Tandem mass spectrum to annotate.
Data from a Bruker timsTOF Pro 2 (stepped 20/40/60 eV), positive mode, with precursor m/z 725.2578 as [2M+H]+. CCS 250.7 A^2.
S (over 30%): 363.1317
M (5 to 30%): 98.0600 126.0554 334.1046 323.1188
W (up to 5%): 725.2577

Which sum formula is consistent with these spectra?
C19H17F3N2O2
SMILES:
C(F)(F)(F)c1cc(NC(=O)C2CCC(=O)NC2)ccc1-c1ccccc1
Which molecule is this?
6-oxo-N-[2-(trifluoromethyl)-[1,1'-biphenyl]-4-yl]piperidine-3-carboxamide
